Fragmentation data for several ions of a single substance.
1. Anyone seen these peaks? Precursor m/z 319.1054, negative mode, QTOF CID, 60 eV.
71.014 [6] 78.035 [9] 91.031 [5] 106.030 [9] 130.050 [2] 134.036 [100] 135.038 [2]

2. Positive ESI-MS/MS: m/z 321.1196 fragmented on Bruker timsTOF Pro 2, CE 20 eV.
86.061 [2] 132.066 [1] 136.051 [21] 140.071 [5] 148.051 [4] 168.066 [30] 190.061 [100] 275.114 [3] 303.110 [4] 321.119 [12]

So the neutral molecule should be 320.1127 from 319.1054 as [M-H]-, 320.1123 from 321.1196 as [M+H]+.
FORMULA: C14H16N4O5
FRAGMENTS: from the [M-H]- precursor, 134.036 C6H4N3O-; 106.030 C6H4NO-; 78.035 C5H4N-; 71.014 C3H3O2-
SMILES: O=C(O)C1COCCN1C(=O)CCn1nc2ccccn2c1=O
